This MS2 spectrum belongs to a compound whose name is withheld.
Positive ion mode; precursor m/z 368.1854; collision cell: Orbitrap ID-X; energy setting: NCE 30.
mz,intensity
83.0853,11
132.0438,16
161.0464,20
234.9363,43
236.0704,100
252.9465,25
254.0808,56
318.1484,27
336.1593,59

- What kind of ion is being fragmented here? [M+H]+
- Based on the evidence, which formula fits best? C22H25NO4
- Groups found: ester, amide, methoxy, benzene ring
- Annotation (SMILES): COC(=O)c1ccccc1NC(=O)COc1ccc(C2CCCCC2)cc1
